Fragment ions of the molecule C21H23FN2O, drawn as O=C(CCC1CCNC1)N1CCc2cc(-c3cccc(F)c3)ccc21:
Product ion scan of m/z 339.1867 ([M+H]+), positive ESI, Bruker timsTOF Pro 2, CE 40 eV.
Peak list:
(82.0660 1.00) [C5H8N+];
(126.0919 0.59) [C7H12NO+];
(214.1035 0.29) [C14H13FN+];
(212.0877 0.06) [C14H11FN+];
(80.0503 0.03);
(108.0812 0.03) [C7H10N+];
(252.1191 0.02) [C17H15FN+];
(98.0969 0.02) [C6H12N+]
